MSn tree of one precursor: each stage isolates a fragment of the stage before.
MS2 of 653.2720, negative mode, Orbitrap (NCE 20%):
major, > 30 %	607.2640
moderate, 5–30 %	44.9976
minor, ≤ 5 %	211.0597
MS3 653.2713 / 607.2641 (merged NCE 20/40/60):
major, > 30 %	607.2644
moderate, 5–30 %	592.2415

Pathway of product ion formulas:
C34H41N2O11-, minus CH2O2 gives C33H39N2O9-
Q: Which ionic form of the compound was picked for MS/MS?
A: [M+HCOO]-
Q: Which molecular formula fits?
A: C33H40N2O9
Q: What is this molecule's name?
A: reserpine
Q: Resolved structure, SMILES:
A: COC(=O)C1C2CC3c4[nH]c5cc(OC)ccc5c4CCN3CC2CC(OC(=O)c2cc(OC)c(OC)c(OC)c2)C1OC
